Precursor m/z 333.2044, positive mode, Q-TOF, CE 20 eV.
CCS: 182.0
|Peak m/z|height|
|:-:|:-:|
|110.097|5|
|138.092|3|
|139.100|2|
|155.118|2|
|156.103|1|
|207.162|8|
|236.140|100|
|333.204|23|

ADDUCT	[M+H]+
FORMULA	C16H24N6O2
SMILES	C1CCCC(Cn2nc(C)nc2C)N1CC(=O)Nc1cc(C)no1
